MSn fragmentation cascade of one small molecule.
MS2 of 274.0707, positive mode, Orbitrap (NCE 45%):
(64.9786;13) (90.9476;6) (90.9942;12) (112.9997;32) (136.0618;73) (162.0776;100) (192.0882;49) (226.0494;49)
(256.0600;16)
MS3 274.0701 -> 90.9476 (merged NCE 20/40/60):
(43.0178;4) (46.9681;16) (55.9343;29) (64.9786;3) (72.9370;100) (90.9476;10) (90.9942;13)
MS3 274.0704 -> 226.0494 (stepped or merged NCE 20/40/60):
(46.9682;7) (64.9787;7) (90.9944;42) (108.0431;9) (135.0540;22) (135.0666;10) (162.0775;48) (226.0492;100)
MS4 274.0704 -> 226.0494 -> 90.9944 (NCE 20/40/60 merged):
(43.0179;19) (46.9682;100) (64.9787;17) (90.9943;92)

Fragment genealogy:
C8H13N5O4P+ -(CH4O2)-> C7H9N5O2P+ -(C5H5N5)-> C2H4O2P+
Q: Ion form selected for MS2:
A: [M+H]+
Q: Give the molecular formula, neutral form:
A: C8H12N5O4P
Q: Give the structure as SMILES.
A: Nc1ncnc2c1ncn2CCOCP(=O)(O)O
Q: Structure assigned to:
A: Adefovir
